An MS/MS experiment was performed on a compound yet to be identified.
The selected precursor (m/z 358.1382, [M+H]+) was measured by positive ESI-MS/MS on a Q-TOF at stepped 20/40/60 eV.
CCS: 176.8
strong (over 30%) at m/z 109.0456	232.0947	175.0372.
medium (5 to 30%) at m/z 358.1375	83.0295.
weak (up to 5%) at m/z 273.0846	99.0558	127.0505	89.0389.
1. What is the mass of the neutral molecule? 357.1300
2. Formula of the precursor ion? C16H19F3N3O3+
3. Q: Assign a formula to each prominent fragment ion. 273.0846 C12H12F3N2O2+; 232.0947 C11H13F3NO+; 175.0372 C8H6F3O+
4. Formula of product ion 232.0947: C11H13F3NO+
5. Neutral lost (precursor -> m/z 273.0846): C4H7NO
6. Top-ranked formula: C16H18F3N3O3
7. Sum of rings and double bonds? 8
8. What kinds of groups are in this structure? amide; secondary amine; benzene ring; trifluoromethyl
9. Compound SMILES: CCC(NCc1ccccc1OC(F)(F)F)C(=O)Nc1cc(C)on1
